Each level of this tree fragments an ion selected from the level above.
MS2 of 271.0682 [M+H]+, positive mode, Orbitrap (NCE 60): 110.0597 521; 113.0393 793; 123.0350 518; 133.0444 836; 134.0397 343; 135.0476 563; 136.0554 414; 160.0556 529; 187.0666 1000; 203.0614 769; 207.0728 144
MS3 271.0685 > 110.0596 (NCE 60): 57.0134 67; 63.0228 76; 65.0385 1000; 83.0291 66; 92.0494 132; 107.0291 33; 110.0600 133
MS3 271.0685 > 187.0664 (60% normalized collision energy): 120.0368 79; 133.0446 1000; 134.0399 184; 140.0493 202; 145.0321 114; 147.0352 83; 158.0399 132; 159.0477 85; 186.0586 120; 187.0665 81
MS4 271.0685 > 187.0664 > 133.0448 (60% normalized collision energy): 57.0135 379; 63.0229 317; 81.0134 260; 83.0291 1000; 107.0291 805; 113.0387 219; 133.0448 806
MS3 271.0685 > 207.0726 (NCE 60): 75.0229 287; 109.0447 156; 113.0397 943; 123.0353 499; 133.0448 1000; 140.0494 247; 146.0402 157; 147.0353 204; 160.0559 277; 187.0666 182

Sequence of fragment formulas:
C12H10F3N2O2+ -(CH2F2O2)-> C11H8FN2+ -(C2H2N2)-> C9H6F+
C12H10F3N2O2+ -(CHFO2)-> C11H9F2N2+
- Elemental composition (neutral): C12H9F3N2O2
- Suggested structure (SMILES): Cc1nn(-c2cccc(F)c2)c(C(F)F)c1C(=O)O
